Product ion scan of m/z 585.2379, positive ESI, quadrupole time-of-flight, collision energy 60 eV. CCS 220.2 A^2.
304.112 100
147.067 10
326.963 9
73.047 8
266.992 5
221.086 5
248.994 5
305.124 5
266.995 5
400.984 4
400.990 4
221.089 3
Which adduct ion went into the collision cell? [2M+Na]+. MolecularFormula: C12H18F3NO3. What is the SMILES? CC(C(=O)N1CCCC(CCC(=O)O)C1)C(F)(F)F. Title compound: 3-[1-(3,3,3-trifluoro-2-methylpropanoyl)piperidin-3-yl]propanoic acid.
